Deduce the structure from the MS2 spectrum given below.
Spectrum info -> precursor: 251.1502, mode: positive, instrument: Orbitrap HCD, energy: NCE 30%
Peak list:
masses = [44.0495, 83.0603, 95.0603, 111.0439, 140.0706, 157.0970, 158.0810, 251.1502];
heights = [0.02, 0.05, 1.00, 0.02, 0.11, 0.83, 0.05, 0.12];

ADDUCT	[M+H]+
FORMULA	C12H18N4O2
RDBE	6
GROUPS	amide; secondary amine; pyrrolidine; imidazole
SMILES	C12(C(=O)NCc3nc[nH]c3C)CNCC1COC2
